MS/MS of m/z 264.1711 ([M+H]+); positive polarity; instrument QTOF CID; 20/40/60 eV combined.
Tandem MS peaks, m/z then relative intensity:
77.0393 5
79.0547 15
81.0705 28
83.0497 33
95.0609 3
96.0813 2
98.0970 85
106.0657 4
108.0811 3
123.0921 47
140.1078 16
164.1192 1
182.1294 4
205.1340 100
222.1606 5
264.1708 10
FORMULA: C14H21N3O2
RDBE: 6
NAME: N-{1-[5-(2-methylcyclopropyl)-1,2,4-oxadiazol-3-yl]cyclohexyl}acetamide
SMILES: CC(=O)NC1(c2noc(C3CC3C)n2)CCCCC1
